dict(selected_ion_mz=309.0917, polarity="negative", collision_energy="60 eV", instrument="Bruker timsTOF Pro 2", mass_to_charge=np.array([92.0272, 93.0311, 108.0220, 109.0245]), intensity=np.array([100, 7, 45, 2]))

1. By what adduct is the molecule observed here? [M-H]-
2. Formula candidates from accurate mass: C8H17F3N2O7 (+0.6 ppm), C14H18N2O4S (+0.8 ppm), C13H16FN4O2P (-1.7 ppm), C7H13ClF2N10 (+2.7 ppm), C10H14N8O2S (+9.5 ppm); 56 CHNOPSFCl formulas within 10 ppm
3. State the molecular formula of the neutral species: C14H18N2O4S
4. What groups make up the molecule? sulfone; phenol; benzene ring
5. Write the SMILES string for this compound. CC(c1nc(C(C)(C)C)no1)S(=O)(=O)c1ccc(O)cc1
